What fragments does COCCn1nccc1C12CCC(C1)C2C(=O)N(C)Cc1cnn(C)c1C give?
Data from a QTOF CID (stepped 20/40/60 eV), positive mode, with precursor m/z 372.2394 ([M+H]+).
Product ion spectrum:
High [30-100%]: 109.077 [C6H9N2+] | Mid [5-30%]: 233.129 [C13H17N2O2+],372.240 [C20H30N5O2+] | Low [0-5%]: 191.118 [C11H15N2O+],276.171 [C15H22N3O2+]
